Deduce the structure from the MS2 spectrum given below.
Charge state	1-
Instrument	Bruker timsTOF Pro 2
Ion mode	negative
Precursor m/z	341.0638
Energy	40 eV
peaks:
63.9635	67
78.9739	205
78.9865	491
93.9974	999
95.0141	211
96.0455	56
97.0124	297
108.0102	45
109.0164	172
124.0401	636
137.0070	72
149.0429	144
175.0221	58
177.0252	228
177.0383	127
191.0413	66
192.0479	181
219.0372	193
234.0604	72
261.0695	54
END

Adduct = [M-H]-
Formula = C14H18N2O4S2
Smiles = Cc1ccsc1CN(C)C(=O)c1ccc(CNS(C)(=O)=O)o1
